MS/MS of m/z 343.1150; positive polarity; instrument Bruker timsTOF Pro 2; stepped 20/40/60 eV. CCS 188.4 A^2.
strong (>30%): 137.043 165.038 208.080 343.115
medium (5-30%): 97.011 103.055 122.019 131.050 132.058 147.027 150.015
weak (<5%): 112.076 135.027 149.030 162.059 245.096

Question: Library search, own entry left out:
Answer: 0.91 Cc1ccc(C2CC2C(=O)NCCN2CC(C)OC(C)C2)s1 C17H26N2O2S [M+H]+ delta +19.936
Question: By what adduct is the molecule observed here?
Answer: [M+H]+
Question: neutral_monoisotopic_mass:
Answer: 342.1072
Question: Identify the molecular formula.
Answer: C15H22N2O3S2
Question: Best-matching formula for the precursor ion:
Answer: C15H23N2O3S2+
Question: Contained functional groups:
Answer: amide, sulfone, tertiary amine, thiophene
Question: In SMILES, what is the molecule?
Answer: Cc1ccc(C2CC2C(=O)NCCN2CCS(=O)(=O)CC2)s1
